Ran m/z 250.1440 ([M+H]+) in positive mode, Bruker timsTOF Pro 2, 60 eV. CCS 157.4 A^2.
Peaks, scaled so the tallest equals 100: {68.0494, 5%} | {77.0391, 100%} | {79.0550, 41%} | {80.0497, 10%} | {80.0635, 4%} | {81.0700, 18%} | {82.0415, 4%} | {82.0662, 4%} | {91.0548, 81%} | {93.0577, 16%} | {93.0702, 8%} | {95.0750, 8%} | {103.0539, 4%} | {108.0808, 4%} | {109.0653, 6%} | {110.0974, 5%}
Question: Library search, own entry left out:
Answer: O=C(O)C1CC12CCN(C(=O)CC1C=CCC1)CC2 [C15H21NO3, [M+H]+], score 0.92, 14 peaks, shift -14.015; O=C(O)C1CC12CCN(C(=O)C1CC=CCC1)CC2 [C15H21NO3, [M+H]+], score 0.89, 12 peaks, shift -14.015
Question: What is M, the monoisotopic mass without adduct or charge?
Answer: 249.1365
Question: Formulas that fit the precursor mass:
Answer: C14H19NO3 (+0.9 ppm), C7H19N7OS (-1.8 ppm), C12H16FN5 (-9.0 ppm); 8 CHNOPSFCl formulas within 10 ppm
Question: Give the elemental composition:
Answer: C14H19NO3
Question: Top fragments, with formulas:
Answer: 93.0577 C6H7N+, 91.0548 C7H7+, 81.0700 C6H9+, 79.0550 C6H7+, 77.0391 C6H5+
Question: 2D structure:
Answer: O=C(O)C1CC12CCN(C(=O)C1CC=CC1)CC2
